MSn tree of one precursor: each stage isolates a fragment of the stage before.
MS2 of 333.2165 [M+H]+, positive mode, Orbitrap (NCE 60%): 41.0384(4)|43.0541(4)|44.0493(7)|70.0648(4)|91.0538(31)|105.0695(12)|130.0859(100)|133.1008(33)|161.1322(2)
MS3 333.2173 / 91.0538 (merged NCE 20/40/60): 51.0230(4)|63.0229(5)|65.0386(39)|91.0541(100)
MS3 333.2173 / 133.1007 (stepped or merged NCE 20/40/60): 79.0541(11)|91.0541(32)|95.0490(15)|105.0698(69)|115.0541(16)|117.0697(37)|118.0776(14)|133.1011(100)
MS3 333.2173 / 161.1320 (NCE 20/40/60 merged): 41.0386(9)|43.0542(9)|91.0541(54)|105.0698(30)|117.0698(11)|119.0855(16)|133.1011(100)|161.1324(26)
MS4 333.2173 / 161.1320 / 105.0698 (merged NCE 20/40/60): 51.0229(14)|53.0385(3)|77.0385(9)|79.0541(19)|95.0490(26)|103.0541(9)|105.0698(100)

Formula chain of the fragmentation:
C19H29N2O3+, minus C9H16N2O3 gives C10H13+
C19H29N2O3+, minus C7H12N2O3 gives C12H17+, minus C4H8 gives C8H9+
Q: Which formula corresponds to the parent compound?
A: C19H28N2O3
Q: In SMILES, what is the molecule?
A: CCC(NC(=O)N1CC2COCC(C1)O2)c1ccc(C(C)C)cc1
Q: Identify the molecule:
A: N-{1-[4-(propan-2-yl)phenyl]propyl}-3,9-dioxa-7-azabicyclo[3.3.1]nonane-7-carboxamide
